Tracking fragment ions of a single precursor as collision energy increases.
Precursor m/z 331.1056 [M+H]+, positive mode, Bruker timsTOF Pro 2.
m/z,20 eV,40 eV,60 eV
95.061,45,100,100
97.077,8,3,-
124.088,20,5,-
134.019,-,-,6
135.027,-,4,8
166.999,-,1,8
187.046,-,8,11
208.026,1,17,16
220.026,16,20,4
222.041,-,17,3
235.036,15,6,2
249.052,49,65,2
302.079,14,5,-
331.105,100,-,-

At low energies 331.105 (C16H19N4S2+) dominates the spectrum; 95.061 (C5H7N2+) does so at high energies.
Fragments: 302.079 C15H16N3S2+; 249.052 C12H13N2S2+; 235.036 C11H11N2S2+; 222.041 C11H12NS2+; 220.026 C11H10NS2+; 208.026 C10H10NS2+; 124.088 C6H10N3+; 95.061 C5H7N2+
Formula: C16H18N4S2
Name: 2-methyl-4-{5-[(1-methyl-1H-imidazol-2-yl)methyl]-4H,5H,6H,7H-thieno[3,2-c]pyridin-2-yl}-1,3-thiazole
Smiles: Cc1nc(-c2cc3c(s2)CCN(Cc2nccn2C)C3)cs1
